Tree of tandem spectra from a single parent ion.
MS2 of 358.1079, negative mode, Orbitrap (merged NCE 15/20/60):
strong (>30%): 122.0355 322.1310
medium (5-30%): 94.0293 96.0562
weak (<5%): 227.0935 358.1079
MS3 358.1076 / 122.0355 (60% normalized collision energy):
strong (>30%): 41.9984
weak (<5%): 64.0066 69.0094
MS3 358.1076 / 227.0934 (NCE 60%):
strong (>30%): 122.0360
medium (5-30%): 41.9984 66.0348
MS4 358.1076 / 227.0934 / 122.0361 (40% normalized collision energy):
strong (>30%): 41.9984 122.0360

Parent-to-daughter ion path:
C17H17ClN5O2-, minus C12H13ClN2O gives C5H4N3O-
C17H17ClN5O2-, minus C5H6ClNO gives C12H11N4O-, minus C7H7N gives C5H4N3O-
1. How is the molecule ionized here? [M+Cl]-
2. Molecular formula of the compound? C17H17N5O2
3. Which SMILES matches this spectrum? C(c1ccc(NC(=O)Nc2[nH]ncc2C)cc1)n1ccccc1=O
